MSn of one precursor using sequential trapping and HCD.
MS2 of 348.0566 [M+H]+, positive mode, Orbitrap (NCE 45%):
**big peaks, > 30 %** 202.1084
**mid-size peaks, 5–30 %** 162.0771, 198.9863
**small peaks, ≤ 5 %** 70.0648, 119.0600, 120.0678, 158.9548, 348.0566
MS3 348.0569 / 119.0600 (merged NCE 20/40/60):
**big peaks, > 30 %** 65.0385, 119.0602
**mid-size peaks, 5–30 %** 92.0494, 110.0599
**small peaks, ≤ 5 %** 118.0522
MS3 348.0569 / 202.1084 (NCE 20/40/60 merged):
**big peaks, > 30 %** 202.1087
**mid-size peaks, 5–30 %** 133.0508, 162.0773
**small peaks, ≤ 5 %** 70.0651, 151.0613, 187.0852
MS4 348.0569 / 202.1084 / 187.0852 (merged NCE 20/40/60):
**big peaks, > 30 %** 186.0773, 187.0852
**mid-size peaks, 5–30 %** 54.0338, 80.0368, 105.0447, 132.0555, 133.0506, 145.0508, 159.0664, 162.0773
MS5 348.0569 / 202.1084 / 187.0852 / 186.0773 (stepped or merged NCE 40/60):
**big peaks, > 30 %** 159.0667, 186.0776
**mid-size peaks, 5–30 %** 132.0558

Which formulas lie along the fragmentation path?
C13H15BrN7+, minus C6H8BrN5 gives C7H7N2+
C13H15BrN7+, minus C3H3BrN2 gives C10H12N5+, minus CH3 gives C9H9N5+, minus H gives C9H8N5+
1. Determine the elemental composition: C13H14BrN7
2. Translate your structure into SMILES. Cn1ncc2c(N3CC(Cn4cc(Br)cn4)C3)ncnc21
